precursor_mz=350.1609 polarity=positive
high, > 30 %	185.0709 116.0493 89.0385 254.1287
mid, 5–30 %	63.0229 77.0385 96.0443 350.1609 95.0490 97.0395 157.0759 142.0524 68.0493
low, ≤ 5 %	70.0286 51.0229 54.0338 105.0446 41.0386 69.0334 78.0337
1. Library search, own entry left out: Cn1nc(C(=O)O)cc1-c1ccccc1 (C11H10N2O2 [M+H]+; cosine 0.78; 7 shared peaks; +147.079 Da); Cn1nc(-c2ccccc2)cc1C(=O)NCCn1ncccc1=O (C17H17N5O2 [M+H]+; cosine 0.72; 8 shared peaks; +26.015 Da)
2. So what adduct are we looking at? [M+H]+
3. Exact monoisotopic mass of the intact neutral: 349.1539
4. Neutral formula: C19H19N5O2
5. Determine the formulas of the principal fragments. 254.1287 C15H16N3O+; 185.0709 C11H9N2O+; 157.0759 C10H9N2+; 142.0524 C9H6N2+; 97.0395 C4H5N2O+; 96.0443 C5H6NO+; 77.0385 C6H5+; 68.0493 C4H6N+
6. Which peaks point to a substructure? 77.0385 = phenyl
7. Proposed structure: Cn1nc(-c2ccccc2)cc1C(=O)N1CCC(Oc2ccncn2)C1
8. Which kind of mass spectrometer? Orbitrap ID-X, MSn scans merged into one pseudo-MS2
9. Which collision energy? merged NCE 20/30/40/60
